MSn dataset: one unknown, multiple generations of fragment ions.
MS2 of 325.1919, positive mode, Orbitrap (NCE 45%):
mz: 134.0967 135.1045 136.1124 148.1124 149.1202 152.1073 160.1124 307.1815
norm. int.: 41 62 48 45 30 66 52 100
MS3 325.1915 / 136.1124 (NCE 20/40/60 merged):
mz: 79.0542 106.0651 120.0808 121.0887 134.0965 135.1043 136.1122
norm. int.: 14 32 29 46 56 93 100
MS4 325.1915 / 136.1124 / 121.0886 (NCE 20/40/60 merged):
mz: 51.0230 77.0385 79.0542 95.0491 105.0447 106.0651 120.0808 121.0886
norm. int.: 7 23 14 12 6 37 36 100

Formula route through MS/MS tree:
C20H25N2O2+, minus C11H11NO2 gives C9H14N+, minus CH3 gives C8H11N+
1. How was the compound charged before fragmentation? [M]+
2. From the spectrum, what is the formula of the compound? C20H25N2O2+
3. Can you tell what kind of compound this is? Macroline alkaloids
4. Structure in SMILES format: CC=C1C[N+]2(C)C3CC1C(CO)C2Cc1c3[nH]c2ccc(O)cc12
5. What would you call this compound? Spegatrine
